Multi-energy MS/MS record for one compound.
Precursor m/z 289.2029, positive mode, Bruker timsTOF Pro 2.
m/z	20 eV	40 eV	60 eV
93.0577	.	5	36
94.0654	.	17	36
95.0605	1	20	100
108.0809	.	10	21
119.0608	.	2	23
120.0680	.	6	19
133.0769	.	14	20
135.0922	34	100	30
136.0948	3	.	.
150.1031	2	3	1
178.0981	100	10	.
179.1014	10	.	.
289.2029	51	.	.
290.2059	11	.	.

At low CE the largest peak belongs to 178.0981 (C9H12N3O+); by high CE, 95.0605 (C5H7N2+) is largest.
Question: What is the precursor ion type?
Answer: [M+H]+
Question: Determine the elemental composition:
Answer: C16H24N4O
Question: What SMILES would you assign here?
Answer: Cn1cc(C2CCN(C(=O)NCC3(C4CC4)CC3)C2)cn1
